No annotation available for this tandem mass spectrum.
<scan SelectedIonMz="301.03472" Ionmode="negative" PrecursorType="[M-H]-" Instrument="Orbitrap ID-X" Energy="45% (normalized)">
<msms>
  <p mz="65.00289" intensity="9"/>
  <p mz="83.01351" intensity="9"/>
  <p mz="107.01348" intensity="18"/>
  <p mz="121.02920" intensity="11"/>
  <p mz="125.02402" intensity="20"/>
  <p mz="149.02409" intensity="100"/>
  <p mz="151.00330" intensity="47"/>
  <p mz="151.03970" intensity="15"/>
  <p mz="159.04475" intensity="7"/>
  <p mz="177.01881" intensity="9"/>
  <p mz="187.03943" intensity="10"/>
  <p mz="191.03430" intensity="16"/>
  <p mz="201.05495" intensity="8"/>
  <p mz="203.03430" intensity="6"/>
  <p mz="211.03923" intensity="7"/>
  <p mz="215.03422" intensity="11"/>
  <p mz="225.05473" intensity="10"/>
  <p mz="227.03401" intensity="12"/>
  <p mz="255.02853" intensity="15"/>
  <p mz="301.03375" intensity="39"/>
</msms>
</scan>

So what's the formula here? C15H10O7
Molecular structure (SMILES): Oc1cc(C=C2Oc3cc(O)cc(O)c3C2=O)cc(O)c1O
Name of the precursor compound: Bracteatin
